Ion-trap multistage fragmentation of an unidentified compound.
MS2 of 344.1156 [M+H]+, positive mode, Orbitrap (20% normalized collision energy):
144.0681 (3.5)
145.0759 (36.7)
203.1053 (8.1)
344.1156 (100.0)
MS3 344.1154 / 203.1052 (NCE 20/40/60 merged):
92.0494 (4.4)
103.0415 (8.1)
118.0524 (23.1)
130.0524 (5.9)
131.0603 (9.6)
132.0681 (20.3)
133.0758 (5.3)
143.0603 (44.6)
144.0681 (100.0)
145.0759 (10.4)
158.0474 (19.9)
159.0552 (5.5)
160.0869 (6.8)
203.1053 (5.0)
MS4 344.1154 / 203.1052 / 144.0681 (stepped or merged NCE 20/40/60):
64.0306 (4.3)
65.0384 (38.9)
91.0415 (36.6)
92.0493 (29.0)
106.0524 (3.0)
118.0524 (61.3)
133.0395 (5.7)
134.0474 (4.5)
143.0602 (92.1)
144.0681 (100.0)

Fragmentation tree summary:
C18H19ClN3O2+, minus C7H6ClO gives C11H13N3O+, minus C2H5NO gives C9H8N2+
1. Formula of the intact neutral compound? C18H18ClN3O2
2. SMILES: Cc1cc(Cl)ccc1OCC(=O)NCCc1nc2ccccc2[nH]1
